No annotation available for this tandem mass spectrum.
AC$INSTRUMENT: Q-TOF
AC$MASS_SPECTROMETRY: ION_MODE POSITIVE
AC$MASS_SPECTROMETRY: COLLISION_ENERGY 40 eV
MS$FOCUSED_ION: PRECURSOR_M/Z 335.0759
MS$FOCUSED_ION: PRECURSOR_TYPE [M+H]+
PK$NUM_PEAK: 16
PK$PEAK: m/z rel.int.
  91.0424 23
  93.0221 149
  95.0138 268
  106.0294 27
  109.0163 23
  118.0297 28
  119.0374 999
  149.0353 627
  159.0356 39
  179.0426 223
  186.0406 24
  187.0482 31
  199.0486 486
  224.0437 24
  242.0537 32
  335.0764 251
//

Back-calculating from [M+H]+, 335.0759 - 1.0073 yields a neutral mass of 334.0686 Da.
Tolerance 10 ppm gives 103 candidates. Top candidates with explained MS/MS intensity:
C10H7FN10O3 -0.1 ppm, 100%
C15H9F3N4O2 +2.6 ppm, 100%
C13H6N10O2 +3.3 ppm, 100%
Peak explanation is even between C15H9F3N4O2 and C13H6N10O2. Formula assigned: C15H9F3N4O2 (+2.6 ppm, RDBE 12).
Peak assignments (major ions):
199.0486 C9H6F3N2+, loss of C6H4N2O2
187.0482 C8H6F3N2+, loss of C7H4N2O2
159.0356 C9H4FN2+, loss of C6H6F2N2O2
149.0353 C7H5N2O2+, loss of C8H5F3N2
The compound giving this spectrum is 1-{[5-(furan-3-yl)-1,2,4-oxadiazol-3-yl]methyl}-2-(trifluoromethyl)-1H-1,3-benzodiazole, C15H9F3N4O2, SMILES FC(F)(F)c1nc2ccccc2n1Cc1noc(-c2ccoc2)n1.
